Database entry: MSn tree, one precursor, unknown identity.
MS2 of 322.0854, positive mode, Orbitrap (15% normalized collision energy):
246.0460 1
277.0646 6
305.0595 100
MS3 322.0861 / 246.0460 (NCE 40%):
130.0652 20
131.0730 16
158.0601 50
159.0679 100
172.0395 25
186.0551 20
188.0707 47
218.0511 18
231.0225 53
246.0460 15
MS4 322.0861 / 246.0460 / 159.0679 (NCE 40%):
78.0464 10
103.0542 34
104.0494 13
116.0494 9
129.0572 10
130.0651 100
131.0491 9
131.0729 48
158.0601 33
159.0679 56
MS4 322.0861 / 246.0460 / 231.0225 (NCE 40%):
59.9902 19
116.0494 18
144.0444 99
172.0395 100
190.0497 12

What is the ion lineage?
C14H16N3O4S+, minus C2H6NO2 gives C12H10N2O2S+, minus CH3 gives C11H7N2O2S+
- Precursor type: [M+H]+
- What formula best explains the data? C14H15N3O4S
- Elucidated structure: COc1ccc(OC)c(-c2cc(=O)[nH]c(=S)n2CC(N)=O)c1
